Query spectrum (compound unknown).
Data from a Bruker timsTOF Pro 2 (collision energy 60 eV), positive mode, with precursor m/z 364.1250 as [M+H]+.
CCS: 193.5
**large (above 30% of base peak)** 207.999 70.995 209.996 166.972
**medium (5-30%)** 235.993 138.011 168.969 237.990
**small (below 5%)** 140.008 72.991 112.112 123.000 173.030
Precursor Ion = C18H23ClN3OS+
Formula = C18H22ClN3OS
Groups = amide; primary amine; benzene ring; piperidine; thiazole; aryl chloride
Smiles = Cc1nc(-c2cccc(Cl)c2)sc1C(=O)N1CCCC(C(C)N)C1
